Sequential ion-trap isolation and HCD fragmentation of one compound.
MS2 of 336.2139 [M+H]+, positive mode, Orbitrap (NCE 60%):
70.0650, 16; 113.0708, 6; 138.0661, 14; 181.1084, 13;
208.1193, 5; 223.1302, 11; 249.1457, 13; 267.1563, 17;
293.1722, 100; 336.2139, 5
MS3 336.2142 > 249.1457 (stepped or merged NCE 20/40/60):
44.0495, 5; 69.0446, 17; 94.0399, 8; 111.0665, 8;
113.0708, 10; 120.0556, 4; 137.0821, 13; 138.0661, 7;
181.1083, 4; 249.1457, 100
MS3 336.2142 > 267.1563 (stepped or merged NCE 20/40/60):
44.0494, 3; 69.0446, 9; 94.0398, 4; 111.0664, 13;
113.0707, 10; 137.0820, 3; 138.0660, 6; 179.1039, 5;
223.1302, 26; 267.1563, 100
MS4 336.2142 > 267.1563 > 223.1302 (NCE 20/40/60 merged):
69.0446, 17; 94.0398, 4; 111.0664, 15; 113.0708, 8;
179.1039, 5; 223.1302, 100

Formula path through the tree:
C15H26N7O2+ -(C4H9NO)-> C11H17N6O+
C15H26N7O2+ -(C4H7N)-> C11H19N6O2+ -(C2H4O)-> C9H15N6O+
Composition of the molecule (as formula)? C15H25N7O2. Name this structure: 2,4-Di(4-morpholinyl)-6-(1-piperazinyl)-1,3,5-triazine. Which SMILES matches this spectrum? C1CN(c2nc(N3CCOCC3)nc(N3CCOCC3)n2)CCN1.
